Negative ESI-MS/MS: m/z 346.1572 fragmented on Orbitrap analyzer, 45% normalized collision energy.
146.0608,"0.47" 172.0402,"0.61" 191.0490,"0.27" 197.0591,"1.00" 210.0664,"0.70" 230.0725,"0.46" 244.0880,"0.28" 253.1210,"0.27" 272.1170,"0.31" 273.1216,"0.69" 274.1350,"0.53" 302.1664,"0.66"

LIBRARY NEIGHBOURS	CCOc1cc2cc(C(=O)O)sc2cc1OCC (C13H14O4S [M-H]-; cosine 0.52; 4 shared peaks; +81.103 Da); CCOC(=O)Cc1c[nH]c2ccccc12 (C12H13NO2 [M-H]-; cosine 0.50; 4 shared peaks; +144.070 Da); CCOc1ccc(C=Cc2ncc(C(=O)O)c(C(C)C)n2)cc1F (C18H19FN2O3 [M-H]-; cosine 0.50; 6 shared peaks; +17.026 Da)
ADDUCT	[M-H]-
NEUTRAL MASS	347.1645
FORMULA	C18H22FN3O3
CLASS	Quinolines and derivatives / Quinoline carboxylic acids
SMILES	CCn1cc(C(=O)O)c(=O)c2c(N)c(F)c(NC3CCCCC3)cc21
